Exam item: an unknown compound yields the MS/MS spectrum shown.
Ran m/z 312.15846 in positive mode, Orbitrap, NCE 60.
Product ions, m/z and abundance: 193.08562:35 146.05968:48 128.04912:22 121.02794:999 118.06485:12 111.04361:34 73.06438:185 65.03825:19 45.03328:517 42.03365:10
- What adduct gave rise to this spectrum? [M+H]+
- Calculate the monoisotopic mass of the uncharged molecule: 311.1521
- Product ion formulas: 193.08562 C11H13O3+, 146.05968 C9H8NO+, 121.02794 C7H5O2+, 73.06438 C4H9O+, 45.03328 C2H5O+
- Note: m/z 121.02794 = C7H5O2+
- Neutral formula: C19H21NO3
- In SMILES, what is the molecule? CCOCCOc1ccc(C(=O)N2CCc3ccccc32)cc1
- Proposed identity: 1-[4-(2-ethoxyethoxy)benzoyl]indoline
